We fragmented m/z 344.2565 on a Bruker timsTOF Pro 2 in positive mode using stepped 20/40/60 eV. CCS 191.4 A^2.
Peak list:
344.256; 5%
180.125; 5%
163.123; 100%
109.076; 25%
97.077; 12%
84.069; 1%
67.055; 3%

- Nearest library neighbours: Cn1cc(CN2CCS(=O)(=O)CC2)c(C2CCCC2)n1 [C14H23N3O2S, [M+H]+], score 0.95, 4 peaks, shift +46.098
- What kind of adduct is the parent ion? [M+H]+
- Best-fit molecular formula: C18H29N7
- State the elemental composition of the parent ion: C18H30N7+
- Name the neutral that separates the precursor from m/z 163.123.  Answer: C8H15N5
- Rings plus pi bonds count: 8
- Enter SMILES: n1(C)cc(CN2CCN(Cc3n[nH]c(C)n3)CC2)c(C2CCCC2)n1
- Proper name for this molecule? 1-[(3-cyclopentyl-1-methyl-1H-pyrazol-4-yl)methyl]-4-[(5-methyl-1H-1,2,4-triazol-3-yl)methyl]piperazine
